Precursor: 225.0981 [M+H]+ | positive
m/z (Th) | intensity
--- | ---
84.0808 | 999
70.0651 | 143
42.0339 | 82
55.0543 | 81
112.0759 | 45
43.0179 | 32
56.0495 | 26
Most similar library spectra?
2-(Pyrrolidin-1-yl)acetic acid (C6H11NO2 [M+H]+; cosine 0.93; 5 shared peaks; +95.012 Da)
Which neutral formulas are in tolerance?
C7H14F2N4S (+0.4 ppm), C9H12N4O3 (-0.5 ppm), C9H20O2S2 (+1.6 ppm)
Based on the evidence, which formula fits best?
C9H12N4O3
Tentative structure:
O=C(O)c1cn(CC(=O)N2CCCC2)nn1
Which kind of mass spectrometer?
Orbitrap ID-X
Energy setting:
NCE 60
